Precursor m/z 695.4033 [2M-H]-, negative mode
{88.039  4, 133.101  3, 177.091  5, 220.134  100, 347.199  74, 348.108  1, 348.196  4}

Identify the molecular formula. C19H28N2O4
Which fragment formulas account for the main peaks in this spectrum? 347.199 C19H27N2O4-, 220.134 C13H18NO2-, 88.039 C3H6NO2-
Proper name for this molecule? 2-({[4-(2-tert-butylbenzoyl)morpholin-2-yl]methyl}(methyl)amino)acetic acid
Best-matching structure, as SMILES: CN(CC(=O)O)CC1CN(C(=O)c2ccccc2C(C)(C)C)CCO1
Instrument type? Bruker timsTOF Pro 2
Energy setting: 60 eV
CCS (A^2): 260.8
